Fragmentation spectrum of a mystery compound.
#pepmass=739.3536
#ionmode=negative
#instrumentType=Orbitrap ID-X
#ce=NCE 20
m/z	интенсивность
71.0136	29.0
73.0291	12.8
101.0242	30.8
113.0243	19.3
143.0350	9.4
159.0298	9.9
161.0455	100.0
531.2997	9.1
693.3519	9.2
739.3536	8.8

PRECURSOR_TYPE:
[M+HCOO]-
If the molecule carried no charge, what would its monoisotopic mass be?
694.3564
For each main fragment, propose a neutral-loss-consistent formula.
161.0455 C6H9O5-, 101.0242 C4H5O3-, 71.0136 C3H3O2-
Which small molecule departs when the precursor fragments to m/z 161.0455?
C31H46O10
Formula:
C36H54O13
Structure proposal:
COC1CC(OC2CCC3(C=O)C(CCC4C3CCC3(C)C(C5=CC(=O)OC5)CCC43O)C2)OC(C)C1OC1OC(CO)C(O)C(O)C1O
Which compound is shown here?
Boivinide c
Natural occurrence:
Strophanthus boivinii
